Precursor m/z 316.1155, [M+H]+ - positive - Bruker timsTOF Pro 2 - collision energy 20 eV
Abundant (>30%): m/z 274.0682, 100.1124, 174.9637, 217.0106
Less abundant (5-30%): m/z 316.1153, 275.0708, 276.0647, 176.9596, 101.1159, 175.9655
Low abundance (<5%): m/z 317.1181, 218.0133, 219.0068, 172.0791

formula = C13H21N3O2S2
smiles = CC(C)Oc1nnc(SCC(=O)N2CCCCCC2)s1
